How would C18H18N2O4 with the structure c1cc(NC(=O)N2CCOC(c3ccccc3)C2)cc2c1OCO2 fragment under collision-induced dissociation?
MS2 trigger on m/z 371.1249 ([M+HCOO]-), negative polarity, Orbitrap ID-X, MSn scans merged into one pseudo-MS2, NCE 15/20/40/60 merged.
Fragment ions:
mz,intensity
162.0922,100
325.1190,79
132.0817,55
136.0403,26
44.9976,10
116.0507,7
119.0501,7
56.0504,4
134.0246,4
133.0658,3
108.0453,3
95.0137,2
